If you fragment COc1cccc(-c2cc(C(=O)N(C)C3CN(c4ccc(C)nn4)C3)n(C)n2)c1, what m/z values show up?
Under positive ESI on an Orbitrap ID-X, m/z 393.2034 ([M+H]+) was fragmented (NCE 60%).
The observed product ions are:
strong (>30%): 148.0867
medium (5-30%): 215.0815 146.0598 121.0758 122.0710 93.0445 80.0492 107.0601
